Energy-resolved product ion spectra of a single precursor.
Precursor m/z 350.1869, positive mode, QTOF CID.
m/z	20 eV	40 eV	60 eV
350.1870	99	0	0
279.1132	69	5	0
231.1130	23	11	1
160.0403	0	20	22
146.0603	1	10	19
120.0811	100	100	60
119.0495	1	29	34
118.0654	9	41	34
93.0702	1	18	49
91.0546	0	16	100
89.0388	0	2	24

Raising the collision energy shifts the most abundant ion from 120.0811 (C8H10N+) to 91.0546 (C7H7+).
Which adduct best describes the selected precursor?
[M+H]+
Assigned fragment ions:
279.1132 C17H15N2O2+, 231.1130 C13H15N2O2+, 160.0403 C9H6NO2+, 146.0603 C9H8NO+, 120.0811 C8H10N+, 119.0495 C8H7O+, 118.0654 C8H8N+, 93.0702 C7H9+
Formula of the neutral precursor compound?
C21H23N3O2
Enter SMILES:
O=C(NCc1cccc(C(=O)N2CCCC2)c1)N1Cc2ccccc2C1
